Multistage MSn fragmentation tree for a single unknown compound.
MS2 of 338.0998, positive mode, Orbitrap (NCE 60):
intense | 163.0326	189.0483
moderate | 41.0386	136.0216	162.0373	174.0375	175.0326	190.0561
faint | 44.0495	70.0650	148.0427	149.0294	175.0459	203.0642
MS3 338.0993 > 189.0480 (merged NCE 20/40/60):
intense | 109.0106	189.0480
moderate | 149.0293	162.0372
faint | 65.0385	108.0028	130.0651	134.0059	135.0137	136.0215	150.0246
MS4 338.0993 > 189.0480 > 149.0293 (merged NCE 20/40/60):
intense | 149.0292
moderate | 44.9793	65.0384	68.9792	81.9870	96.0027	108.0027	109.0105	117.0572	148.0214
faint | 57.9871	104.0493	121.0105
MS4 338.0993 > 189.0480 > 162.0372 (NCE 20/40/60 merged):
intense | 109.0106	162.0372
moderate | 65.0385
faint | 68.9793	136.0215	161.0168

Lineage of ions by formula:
C15H20N3O2S2+ -(C5H11NO2S)-> C10H9N2S+ -(C2H2N)-> C8H7NS+
C15H20N3O2S2+ -(C5H11NO2S)-> C10H9N2S+ -(CHN)-> C9H8NS+
ADDUCT	[M+H]+
FORMULA	C15H19N3O2S2
SMILES	c12ccccc1sc(N1CC(CN(C)S(=O)(=O)C3CC3)C1)n2
NAME	N-{[1-(1,3-benzothiazol-2-yl)azetidin-3-yl]methyl}-N-methylcyclopropanesulfonamide
